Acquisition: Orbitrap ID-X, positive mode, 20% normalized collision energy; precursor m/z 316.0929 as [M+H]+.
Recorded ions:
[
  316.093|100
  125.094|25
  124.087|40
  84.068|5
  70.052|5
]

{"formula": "C13H15F2N3O2S", "smiles": "CCc1nn(C)cc1NS(=O)(=O)c1cc(C)c(F)cc1F"}
